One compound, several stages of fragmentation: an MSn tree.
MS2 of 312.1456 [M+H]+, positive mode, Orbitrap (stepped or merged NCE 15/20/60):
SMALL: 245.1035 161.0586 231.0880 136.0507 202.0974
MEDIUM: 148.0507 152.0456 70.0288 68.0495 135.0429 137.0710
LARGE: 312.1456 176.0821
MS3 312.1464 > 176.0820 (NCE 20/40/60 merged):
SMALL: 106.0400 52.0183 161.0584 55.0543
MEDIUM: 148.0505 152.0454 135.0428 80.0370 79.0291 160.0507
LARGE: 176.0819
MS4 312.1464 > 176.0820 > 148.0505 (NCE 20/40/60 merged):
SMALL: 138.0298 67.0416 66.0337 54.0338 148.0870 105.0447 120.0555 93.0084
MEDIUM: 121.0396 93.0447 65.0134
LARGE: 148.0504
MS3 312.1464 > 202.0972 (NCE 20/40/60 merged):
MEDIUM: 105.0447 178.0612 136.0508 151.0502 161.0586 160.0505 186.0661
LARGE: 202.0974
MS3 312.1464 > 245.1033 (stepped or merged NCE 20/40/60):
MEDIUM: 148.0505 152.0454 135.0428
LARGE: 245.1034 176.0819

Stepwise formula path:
C16H18N5O2+ -(C7H8N2O)-> C9H10N3O+ -(C2H4)-> C7H6N3O+
Formula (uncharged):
C16H17N5O2
SMILES:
O=C(Nc1cnc(CC2CC2)nc1)c1cc(=O)[nH]c(C2CC2)n1
